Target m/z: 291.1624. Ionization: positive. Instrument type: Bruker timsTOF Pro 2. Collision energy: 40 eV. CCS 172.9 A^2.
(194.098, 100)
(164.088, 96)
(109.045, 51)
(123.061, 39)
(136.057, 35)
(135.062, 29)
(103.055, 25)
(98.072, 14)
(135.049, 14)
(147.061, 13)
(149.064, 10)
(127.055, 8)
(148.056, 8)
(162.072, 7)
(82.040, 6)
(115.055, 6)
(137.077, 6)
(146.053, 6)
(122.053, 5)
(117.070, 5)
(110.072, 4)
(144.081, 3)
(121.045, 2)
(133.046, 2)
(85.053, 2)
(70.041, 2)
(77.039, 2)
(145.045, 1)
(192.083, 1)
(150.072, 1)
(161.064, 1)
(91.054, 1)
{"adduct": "[M+H]+", "formula": "C15H19FN4O", "smiles": "CCn1nncc1CN1CCOC(c2ccc(F)cc2)C1"}
